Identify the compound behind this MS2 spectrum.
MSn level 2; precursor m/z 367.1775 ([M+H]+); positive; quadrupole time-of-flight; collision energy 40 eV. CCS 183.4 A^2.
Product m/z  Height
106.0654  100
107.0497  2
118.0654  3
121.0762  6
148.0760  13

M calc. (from [M+H]+): 367.1775 - 1.0073 = 366.1702 Da
61 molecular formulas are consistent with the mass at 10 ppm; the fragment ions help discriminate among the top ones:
C17H23FN4O4 -0.3 ppm, 100%
C13H22N10OS +0.9 ppm, 100%
C20H22N4O3 +2.8 ppm, 100%
C18H19FN8 -4.0 ppm, 100%
Fragment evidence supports C20H22N4O3 and C18H19FN8 equally; accepted formula C20H22N4O3 at +2.8 ppm with RDBE 12.
So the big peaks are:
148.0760 C9H10NO+, loss of C11H13N3O2
121.0762 C7H9N2+, loss of C13H14N2O3
106.0654 C7H8N+, loss of C13H15N3O3
Observed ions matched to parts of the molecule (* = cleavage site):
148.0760 *Cc1ccc(NC(C)=O)cc1
Identified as CC(=O)Nc1ccc(CNC(=O)C2CC(=O)N(C)C2c2cccnc2)cc1 (molecular formula C20H22N4O3).
